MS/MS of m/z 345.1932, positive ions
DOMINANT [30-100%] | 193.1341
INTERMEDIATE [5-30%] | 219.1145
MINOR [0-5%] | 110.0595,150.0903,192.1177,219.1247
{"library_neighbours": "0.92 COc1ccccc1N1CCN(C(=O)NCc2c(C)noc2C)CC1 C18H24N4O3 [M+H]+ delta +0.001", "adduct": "[M+H]+", "formula": "C18H24N4O3", "fragments": "219.1247 C11H15N4O+; 219.1145 C12H15N2O2+; 193.1341 C11H17N2O+", "rdbe": "9", "smiles": "C1CN(C(=O)NCc2c(C)noc2C)CCN1c1cccc(OC)c1", "instrument": "Bruker timsTOF Pro 2", "collision_energy": "20 eV", "ccs": "261.4"}
